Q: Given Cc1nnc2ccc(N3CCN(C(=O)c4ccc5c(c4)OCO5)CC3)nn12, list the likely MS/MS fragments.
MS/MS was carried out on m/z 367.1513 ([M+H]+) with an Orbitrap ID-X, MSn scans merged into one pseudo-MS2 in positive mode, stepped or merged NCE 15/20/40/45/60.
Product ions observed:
149.0231 100 C8H5O3+
367.1506 66 C18H19N6O3+
218.0813 13 C12H12NO3+
135.0662 12 C6H7N4+
121.0281 11 C7H5O2+
65.0384 6 C5H5+
70.0648 6 C4H8N+
139.0387 4
176.0931 3 C8H10N5+
